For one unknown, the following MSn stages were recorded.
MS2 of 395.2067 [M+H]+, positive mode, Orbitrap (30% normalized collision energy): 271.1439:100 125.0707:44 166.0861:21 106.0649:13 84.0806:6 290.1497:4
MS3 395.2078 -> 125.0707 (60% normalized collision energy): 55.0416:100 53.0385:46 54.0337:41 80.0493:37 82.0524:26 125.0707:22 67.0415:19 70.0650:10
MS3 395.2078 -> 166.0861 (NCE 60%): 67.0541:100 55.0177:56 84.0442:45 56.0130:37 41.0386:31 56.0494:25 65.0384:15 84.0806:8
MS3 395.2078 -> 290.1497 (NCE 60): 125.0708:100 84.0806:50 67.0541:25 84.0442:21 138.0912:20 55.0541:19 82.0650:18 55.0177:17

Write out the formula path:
C22H27N4O3+ -(C16H18N2O2)-> C6H9N2O+
C22H27N4O3+ -(C13H15N3O)-> C9H12NO2+
C22H27N4O3+ -(C7H7N)-> C15H20N3O3+
FORMULA: C22H26N4O3
SMILES: CCc1cnc(OC2CCN(C(=O)C3CC(=O)N(c4ccccc4)C3)CC2)nc1
